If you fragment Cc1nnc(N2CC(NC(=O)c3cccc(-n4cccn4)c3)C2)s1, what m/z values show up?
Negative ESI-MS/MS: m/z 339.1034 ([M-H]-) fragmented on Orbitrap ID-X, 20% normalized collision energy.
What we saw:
Faint:
186.0664; 140.0281; 203.0277
Moderate:
212.0823; 99.0016; 57.9751; 114.0126
Intense:
339.1032
